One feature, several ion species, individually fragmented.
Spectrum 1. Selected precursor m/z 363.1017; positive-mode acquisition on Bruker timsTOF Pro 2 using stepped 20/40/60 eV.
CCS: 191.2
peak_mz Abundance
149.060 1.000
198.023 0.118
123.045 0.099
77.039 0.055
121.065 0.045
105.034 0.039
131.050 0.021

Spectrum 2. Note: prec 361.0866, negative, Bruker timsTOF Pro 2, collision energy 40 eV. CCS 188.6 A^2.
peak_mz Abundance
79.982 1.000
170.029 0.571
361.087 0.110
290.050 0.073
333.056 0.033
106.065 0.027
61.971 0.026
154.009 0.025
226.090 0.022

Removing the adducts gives 362.0944 from 363.1017 as [M+H]+; 362.0939 from 361.0866 as [M-H]-.
FORMULA: C17H18N2O5S
FRAGMENTS: from the [M+H]+ precursor, 198.023 C8H8NO3S+; 149.060 C9H9O2+; 123.045 C7H7O2+; 121.065 C8H9O+; 77.039 C6H5+
SMILES: Cc1ccc(S(N)(=O)=O)cc1C(=O)NCc1ccc2c(c1)OCCO2
